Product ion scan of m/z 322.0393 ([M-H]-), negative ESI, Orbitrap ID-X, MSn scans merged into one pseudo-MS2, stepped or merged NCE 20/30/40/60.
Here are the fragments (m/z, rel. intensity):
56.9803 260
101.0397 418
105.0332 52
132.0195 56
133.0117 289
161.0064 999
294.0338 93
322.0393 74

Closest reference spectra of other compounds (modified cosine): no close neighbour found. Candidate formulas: C8H12F3NO9 (+0.5 ppm), C10H10ClN9S (-0.8 ppm), C16H10N3O3P (+1.9 ppm), C8H11F5N3O3P (+2.3 ppm), C15H9N5O2S (-3.5 ppm); 43 CHNOPSFCl formulas within 5 ppm. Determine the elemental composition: C15H9N5O2S. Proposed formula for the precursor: C15H8N5O2S-. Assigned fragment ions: 161.0064 C9H5OS-, 133.0117 C8H5S-. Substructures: amide, benzene ring, pyridine. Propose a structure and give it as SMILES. O=C(Nc1cccn2nnnc12)c1cc2ccccc2c(=O)s1.
